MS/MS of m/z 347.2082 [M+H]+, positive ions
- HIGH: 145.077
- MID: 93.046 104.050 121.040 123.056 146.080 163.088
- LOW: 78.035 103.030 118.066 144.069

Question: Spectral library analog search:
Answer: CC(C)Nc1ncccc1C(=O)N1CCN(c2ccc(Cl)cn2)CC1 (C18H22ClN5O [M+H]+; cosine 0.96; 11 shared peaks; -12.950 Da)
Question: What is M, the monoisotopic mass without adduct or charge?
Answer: 346.2005
Question: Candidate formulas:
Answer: C18H26N4O3 (+1.3 ppm), C18H34O2S2 (+2.6 ppm), C16H31N2O4P (-3.5 ppm), C17H30O7 (+5.1 ppm), C11H23FN10O2 (+5.7 ppm); 28 CHNOPSFCl formulas within 10 ppm
Question: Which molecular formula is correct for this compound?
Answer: C18H26N4O3
Question: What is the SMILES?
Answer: CC(C)Nc1ncccc1C(=O)NC1CCN(C2CCOCC2)C1=O
Question: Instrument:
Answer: Bruker timsTOF Pro 2
Question: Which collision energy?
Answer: 60 eV
Question: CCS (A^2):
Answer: 191.7
